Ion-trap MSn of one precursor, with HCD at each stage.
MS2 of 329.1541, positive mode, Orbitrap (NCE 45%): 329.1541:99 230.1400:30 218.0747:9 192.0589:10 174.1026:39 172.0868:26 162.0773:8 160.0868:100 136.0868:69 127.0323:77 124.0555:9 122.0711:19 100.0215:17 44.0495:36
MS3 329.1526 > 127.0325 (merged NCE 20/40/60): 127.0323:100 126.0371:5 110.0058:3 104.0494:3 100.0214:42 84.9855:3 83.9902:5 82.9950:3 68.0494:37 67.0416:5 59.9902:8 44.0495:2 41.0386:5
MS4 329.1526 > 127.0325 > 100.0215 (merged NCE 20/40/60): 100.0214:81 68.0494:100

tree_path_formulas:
C16H21N6S+ -(C11H14N4)-> C5H7N2S+ -(CHN)-> C4H6NS+
{"adduct": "[M+H]+", "formula": "C16H20N6S", "smiles": "N1(c2nc(C3CC3)ns2)CC2CN(c3nccc(C)n3)CC2C1"}
